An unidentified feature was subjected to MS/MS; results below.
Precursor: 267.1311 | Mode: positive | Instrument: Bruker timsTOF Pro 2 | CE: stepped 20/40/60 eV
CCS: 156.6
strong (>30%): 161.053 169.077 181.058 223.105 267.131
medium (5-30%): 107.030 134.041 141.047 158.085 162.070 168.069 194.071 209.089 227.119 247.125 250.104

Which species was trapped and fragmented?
[M+H]+
What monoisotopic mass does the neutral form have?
266.1231
Annotated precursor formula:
C14H17F2N2O+
Propose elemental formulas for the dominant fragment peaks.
227.119 C14H15N2O+, 223.105 C12H13F2N2+, 209.089 C11H11F2N2+, 181.058 C9H7F2N2+, 162.070 C10H9FN+
Which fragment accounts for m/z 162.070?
C10H9FN+
How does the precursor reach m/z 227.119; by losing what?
F2H2
Which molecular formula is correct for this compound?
C14H16F2N2O
rdbe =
7
Detected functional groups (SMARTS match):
aniline nitrogen, nitrile, benzene ring
Which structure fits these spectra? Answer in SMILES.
CC1CN(c2cccc(C(F)F)c2C#N)CCCO1
